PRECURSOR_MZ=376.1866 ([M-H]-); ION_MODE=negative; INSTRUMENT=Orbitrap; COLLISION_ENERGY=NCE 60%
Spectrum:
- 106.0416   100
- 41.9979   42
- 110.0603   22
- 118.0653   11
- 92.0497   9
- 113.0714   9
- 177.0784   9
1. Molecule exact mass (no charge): 377.1951
2. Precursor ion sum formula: C19H26N3O5-
3. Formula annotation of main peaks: 118.0653 C8H8N-, 113.0714 C5H9N2O-, 110.0603 C6H8NO-, 92.0497 C6H6N-, 41.9979 CNO-
4. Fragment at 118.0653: C8H8N-
5. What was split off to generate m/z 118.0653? C11H18N2O5
6. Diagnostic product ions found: 41.9979 = cyanate
7. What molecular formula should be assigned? C19H27N3O5
8. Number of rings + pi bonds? 8
9. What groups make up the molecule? carboxylic acid; amide; methoxy; urea; benzene ring; piperidine
10. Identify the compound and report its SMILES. COc1cc(C(=O)O)ccc1CCNC(=O)C1CCN(C(=O)N(C)C)CC1
